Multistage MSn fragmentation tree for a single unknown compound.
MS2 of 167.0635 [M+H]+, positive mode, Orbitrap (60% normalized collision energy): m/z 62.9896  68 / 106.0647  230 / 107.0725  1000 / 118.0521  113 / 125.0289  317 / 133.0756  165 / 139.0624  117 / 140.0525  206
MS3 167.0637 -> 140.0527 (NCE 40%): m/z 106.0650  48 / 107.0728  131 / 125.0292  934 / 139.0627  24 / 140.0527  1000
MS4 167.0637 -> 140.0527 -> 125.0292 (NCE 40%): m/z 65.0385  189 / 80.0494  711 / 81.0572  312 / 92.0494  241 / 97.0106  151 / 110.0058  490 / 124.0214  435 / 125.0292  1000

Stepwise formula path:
C8H11N2S+ -(CHN)-> C7H10NS+ -(CH3)-> C6H7NS+
formula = C8H10N2S
smiles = CCc1cc(C(=N)S)ccn1
name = ethionamide
